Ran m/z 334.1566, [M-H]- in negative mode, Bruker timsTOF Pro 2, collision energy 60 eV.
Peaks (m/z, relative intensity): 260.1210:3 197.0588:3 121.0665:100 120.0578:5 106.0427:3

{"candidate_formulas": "C20H21N3O2 (+1.5 ppm), C8H24F2N7O3P (-2.3 ppm), C9H24ClF2N7O2 (-2.8 ppm), C15H21F4N3O (+5.4 ppm), C13H18FN9O (+6.1 ppm); 36 CHNOPSFCl formulas within 10 ppm", "formula": "C20H21N3O2", "rdbe": "12", "groups": "amide; benzene ring; imidazole", "smiles": "Cc1cccc(C)c1OCC(=O)Nc1cccc(-c2nccn2C)c1"}
